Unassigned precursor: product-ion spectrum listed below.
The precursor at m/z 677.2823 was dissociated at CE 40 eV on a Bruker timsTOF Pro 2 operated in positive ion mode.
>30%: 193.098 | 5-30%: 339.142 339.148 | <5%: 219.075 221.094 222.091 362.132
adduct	[2M+H]+
formula	C18H18N4O3
smiles	Cc1cc(C(=O)N2CCCCC2c2nc(-c3ccccc3)no2)on1
name	1-(3-methyl-1,2-oxazole-5-carbonyl)-2-(3-phenyl-1,2,4-oxadiazol-5-yl)piperidine
